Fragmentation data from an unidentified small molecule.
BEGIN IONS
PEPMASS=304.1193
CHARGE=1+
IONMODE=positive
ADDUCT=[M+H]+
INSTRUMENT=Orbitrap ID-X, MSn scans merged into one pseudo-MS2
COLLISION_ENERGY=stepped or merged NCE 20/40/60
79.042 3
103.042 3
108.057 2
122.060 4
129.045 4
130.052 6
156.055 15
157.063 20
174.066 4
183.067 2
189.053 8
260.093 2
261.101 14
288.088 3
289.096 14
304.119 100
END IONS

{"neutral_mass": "303.1120", "neutral_losses": "CH3 (a methyl radical) to 289.096", "formula": "C17H13N5O", "smiles": "COc1ccc(-c2nc3nccc(-c4cccnc4)n3n2)cc1"}
